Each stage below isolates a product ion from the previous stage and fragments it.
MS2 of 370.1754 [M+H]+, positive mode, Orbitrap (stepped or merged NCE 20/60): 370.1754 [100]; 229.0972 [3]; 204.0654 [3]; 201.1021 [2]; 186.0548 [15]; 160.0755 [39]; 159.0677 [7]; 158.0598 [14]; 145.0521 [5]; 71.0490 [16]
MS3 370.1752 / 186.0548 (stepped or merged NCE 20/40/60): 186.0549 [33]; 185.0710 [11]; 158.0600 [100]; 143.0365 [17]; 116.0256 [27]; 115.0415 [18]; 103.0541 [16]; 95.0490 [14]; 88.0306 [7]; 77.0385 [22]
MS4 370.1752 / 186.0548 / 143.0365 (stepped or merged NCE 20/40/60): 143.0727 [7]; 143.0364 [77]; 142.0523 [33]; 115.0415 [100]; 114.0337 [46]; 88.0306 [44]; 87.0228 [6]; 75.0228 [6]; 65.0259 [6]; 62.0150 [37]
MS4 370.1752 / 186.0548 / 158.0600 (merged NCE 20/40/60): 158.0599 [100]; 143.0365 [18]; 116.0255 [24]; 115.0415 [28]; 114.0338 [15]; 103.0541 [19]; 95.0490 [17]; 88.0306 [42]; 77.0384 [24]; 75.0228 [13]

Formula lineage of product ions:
C20H24N3O4+, minus C9H16N2O2 gives C11H8NO2+, minus C2H3O gives C9H5NO+
C20H24N3O4+, minus C9H16N2O2 gives C11H8NO2+, minus CO gives C10H8NO+
Formula: C20H23N3O4
Smiles: COc1ccc2nccc(C(=O)N3CCN(C(=O)C4CCCO4)CC3)c2c1
